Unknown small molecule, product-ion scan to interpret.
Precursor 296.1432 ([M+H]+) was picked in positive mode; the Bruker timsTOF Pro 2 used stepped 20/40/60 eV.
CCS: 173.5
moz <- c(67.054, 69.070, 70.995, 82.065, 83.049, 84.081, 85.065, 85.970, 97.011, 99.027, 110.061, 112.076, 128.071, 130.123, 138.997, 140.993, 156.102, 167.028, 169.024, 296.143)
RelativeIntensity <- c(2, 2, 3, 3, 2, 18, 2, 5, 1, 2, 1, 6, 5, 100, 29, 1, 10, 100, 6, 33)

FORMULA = C14H21N3O2S
RDBE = 6
GROUPS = urea, pyrrolidine, thiazole
SMILES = CCOCC1CCN(C(=O)Nc2nc(C3CC3)cs2)C1
